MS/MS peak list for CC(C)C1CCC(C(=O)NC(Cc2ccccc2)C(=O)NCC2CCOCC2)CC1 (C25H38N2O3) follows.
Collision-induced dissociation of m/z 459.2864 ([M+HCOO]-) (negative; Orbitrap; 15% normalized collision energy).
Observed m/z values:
Strong: 44.998 / 413.279
Medium: 244.132 / 363.133
